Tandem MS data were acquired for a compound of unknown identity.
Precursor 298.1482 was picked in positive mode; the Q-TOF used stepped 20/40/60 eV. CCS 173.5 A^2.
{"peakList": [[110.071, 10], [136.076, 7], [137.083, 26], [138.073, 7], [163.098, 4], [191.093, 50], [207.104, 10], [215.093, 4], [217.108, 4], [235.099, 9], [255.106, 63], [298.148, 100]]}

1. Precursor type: [M+H]+
2. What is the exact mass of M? 297.1401
3. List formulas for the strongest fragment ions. 255.106 C11H13F2N4O+; 235.099 C11H12FN4O+; 207.104 C10H12FN4+; 191.093 C9H11N4O+; 137.083 C6H9N4+
4. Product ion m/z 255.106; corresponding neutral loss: C2H5N
5. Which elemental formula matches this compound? C13H17F2N5O
6. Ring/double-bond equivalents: 7
7. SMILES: O=C(Nc1cnc(N2CCNCC2)nc1)C1CC(F)(F)C1
